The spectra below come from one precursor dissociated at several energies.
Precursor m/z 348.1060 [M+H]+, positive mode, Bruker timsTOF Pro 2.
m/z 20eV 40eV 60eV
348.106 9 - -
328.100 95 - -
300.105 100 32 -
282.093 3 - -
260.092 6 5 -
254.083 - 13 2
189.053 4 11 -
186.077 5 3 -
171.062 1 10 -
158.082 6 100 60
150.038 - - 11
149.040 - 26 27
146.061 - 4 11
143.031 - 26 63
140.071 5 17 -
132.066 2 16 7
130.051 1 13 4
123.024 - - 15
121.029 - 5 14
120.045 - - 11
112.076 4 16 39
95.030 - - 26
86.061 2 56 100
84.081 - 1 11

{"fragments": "328.100 C15H16F2NO5+; 189.053 C9H8F3O+; 171.062 C9H9F2O+; 158.082 C7H12NO3+; 140.071 C7H10NO2+; 132.066 C5H10NO3+; 130.051 C5H8NO3+; 123.024 C7H4FO+", "formula": "C15H16F3NO5", "name": "4-{2-[2-(trifluoromethyl)phenoxy]propanoyl}morpholine-2-carboxylic acid", "smiles": "CC(Oc1ccccc1C(F)(F)F)C(=O)N1CCOC(C(=O)O)C1"}
